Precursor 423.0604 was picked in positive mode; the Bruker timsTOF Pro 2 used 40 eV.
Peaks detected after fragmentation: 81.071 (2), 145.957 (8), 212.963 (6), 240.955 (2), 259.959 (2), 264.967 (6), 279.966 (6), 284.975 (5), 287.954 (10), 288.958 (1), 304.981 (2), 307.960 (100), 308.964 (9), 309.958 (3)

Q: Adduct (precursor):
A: [M+H]+
Q: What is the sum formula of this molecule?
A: C16H15Cl2F3N4O2
Q: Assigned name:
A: 1-(3,5-dichloropyridin-2-yl)-N-(1-hydroxyhex-4-en-2-yl)-5-(trifluoromethyl)-1H-pyrazole-4-carboxamide
Q: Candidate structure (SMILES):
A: CC=CCC(CO)NC(=O)c1cnn(-c2ncc(Cl)cc2Cl)c1C(F)(F)F
